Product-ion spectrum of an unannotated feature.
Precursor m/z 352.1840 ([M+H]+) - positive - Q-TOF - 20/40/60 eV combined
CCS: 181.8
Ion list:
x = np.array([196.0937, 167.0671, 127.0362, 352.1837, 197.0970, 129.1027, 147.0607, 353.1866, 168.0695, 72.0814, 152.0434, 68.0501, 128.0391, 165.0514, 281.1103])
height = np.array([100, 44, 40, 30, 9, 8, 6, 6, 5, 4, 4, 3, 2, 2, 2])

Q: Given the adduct [M+H]+, what is the neutral mass? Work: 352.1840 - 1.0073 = 351.1767 Da.
formula_candidates=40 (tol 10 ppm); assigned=C18H23F2N3O2; error=+2.5 ppm; rdbe=8
Product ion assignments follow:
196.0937 C11H12F2N+, loss of C7H12N2O2
167.0671 C10H9F2+, loss of C8H15N3O2
152.0434 C9H6F2+, loss of C9H18N3O2
147.0607 C10H8F+, loss of C8H16FN3O2
129.1027 C6H13N2O+, loss of C12H11F2NO
127.0362 C7H5F2+, loss of C11H19N3O2
72.0814 C4H10N+, loss of C14H14F2N2O2
Structure: O=C(CN1CCCC1c1ccc(F)c(F)c1)NCC(=O)N1CCCC1 (C18H23F2N3O2).
The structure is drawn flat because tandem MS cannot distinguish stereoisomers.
